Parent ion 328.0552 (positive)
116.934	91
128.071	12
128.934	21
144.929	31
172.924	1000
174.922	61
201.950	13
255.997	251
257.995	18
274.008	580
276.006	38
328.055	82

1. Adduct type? [M+H]+
2. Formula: C14H18BrNO3
3. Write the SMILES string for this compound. o1ccc(Br)c1C(=O)N1CCCC(OCC2CC2)C1
4. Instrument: Bruker timsTOF Pro 2
5. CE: stepped 20/40/60 eV
6. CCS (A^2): 161.6
